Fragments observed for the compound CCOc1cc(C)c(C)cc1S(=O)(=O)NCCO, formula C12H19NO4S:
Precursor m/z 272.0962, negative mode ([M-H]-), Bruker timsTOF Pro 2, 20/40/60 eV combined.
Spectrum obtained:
HIGH | 244.0651; 272.0964; 121.0656
MID | 200.0388; 182.0280; 185.0286; 136.0527; 228.0687; 226.0549
LOW | 63.9629
Collision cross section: 164.2
